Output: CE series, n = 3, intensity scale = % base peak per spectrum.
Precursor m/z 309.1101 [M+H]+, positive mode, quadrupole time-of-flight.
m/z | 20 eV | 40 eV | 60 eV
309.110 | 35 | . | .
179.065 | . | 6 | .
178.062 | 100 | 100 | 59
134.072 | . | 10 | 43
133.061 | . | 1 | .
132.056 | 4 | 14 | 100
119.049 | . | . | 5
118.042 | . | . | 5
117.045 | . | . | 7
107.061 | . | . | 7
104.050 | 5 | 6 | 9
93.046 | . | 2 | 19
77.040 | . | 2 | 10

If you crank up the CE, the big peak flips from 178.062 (C8H8N3O2+) to 132.056 (C7H6N3+).
Question: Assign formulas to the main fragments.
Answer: 178.062 C8H8N3O2+; 134.072 C7H8N3+; 132.056 C7H6N3+
Question: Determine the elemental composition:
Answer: C15H12N6O2
Question: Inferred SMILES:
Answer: C(OC(=O)c1cnc2c(c1)ncn2C)c1ccc2[nH]nnc2c1
